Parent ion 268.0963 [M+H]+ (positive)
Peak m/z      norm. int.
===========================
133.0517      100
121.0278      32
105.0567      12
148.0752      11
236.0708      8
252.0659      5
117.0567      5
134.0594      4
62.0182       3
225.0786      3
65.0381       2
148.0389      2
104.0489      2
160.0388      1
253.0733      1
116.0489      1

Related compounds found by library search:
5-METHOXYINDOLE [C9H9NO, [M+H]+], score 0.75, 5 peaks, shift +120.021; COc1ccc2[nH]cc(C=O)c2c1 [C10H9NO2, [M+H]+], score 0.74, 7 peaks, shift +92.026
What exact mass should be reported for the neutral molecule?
267.0895
Deduce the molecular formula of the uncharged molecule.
C16H13NO3
What's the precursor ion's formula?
C16H14NO3+
What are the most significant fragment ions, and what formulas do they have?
105.0567 C7H7N+
What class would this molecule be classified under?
Phenylpropanoids and polyketides > Flavonoids > O-methylated flavonoids
Give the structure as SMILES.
COc1cccc(-c2cc(=O)c3ccccc3o2)c1N
Molecule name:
2-(2-amino-3-methoxyphenyl)-4H-1-benzopyran-4-one
Organisms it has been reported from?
Pestalotiopsis neglecta
Which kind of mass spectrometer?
Orbitrap ID-X
Energy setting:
NCE 60%
